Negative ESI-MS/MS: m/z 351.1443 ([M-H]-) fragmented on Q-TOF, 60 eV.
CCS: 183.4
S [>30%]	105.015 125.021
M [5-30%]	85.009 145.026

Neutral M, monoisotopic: 352.1511. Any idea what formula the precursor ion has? C17H18F3N4O-. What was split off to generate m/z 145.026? C10H14N4O. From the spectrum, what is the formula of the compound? C17H19F3N4O. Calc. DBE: 9. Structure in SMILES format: C1CC(NC(=O)c2cccc(C(F)F)c2F)CN(c2ccnn2C)C1.
